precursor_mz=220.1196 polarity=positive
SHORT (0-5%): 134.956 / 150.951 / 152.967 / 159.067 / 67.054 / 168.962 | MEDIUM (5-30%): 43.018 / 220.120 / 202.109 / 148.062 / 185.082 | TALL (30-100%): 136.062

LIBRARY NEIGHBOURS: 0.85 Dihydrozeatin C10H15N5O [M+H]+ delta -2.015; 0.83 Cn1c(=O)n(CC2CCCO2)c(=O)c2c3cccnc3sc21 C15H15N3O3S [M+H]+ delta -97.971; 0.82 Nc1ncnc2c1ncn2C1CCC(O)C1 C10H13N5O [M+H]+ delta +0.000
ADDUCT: [M+H]+
CANDIDATE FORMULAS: C10H13N5O (+1.4 ppm), C10H21NS2 (+3.6 ppm), C7H14FN5O2 (-3.8 ppm)
FORMULA: C10H13N5O
FRAGMENTS: 202.109 C10H12N5+, 148.062 C6H6N5+, 136.062 C5H6N5+
DIAGNOSTIC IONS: 136.062 = protonated adenine
CLASS: Organoheterocyclic compounds / Imidazopyrimidines
NP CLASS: Alkaloids / Pseudoalkaloids / Purine alkaloids
NAME: trans-Zeatin
SMILES: CC(=CCNc1ncnc2nc[nH]c12)CO
INSTRUMENT: Orbitrap ID-X
COLLISION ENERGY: 30% (normalized)
